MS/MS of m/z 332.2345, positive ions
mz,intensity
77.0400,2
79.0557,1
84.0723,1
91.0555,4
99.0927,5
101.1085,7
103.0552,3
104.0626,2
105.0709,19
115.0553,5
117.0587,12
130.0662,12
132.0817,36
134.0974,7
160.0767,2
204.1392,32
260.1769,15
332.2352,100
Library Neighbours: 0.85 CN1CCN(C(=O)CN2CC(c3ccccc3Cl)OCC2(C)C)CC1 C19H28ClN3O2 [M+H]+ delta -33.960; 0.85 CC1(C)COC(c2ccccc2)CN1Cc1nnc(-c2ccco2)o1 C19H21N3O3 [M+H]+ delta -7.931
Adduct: [M+H]+
Neutral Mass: 331.2260
Formula: C19H29N3O2
Fragments: 260.1769 C15H22N3O+, 204.1392 C13H18NO+, 134.0974 C9H12N+, 132.0817 C9H10N+, 130.0662 C9H8N+, 117.0587 C8H7N+, 105.0709 C8H9+, 101.1085 C5H13N2+
Smiles: CN1CCN(C(=O)CN2CC(c3ccccc3)OCC2(C)C)CC1
Instrument: Bruker timsTOF Pro 2
Collision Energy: 20/40/60 eV combined
